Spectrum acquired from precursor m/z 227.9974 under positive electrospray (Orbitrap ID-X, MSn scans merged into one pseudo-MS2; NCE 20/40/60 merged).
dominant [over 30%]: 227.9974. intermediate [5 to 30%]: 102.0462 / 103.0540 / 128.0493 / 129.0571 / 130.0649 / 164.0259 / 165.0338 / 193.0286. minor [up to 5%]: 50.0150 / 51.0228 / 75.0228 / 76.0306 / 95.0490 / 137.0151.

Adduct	[M+H]+
Neutral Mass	226.9905
Candidate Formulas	C5H6FNO6S (+0.6 ppm), C10H7Cl2NO (-1.5 ppm), C7H3FN3O3P (+2.3 ppm); 6 CHNOPSFCl formulas within 5 ppm
Formula	C10H7Cl2NO
Precursor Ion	C10H8Cl2NO+
Fragments	193.0286 C10H8ClNO+; 165.0338 C9H8ClN+; 164.0259 C9H7ClN+; 129.0571 C9H7N+; 128.0493 C9H6N+
Class	Quinolines and derivatives / Haloquinolines
Smiles	Cc1ccc2c(Cl)cc(Cl)c(O)c2n1
Name	Chlorquinaldol
